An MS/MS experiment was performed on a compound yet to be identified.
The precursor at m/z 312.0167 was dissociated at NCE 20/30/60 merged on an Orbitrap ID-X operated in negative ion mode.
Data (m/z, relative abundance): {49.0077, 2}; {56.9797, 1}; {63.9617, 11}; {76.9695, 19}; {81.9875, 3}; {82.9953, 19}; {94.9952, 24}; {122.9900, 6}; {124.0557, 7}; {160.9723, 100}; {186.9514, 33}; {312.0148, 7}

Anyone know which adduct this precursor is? [M-H]-
Exact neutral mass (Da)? 313.0243
Formula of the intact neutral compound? C13H12FNO3S2
Predicted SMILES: c1csc(S(=O)(=O)CC(=O)Nc2cc(F)ccc2C)c1
